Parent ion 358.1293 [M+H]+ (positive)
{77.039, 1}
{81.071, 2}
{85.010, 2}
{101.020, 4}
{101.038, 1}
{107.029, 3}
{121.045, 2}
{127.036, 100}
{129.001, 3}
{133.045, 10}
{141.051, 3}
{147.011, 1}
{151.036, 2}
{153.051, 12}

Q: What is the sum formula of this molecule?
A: C17H21F2NO3S
Q: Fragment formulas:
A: 153.051 C9H7F2+; 133.045 C9H6F+; 129.001 C5H5O2S+; 127.036 C7H5F2+
Q: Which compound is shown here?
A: N-{[1-(2,6-difluorophenyl)cyclopentyl]methyl}-1,1-dioxo-1lambda6-thiolane-3-carboxamide
Q: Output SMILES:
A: O=C(NCC1(c2c(F)cccc2F)CCCC1)C1CCS(=O)(=O)C1
Q: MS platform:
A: Bruker timsTOF Pro 2
Q: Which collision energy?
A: 60 eV
Q: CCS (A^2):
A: 177.6
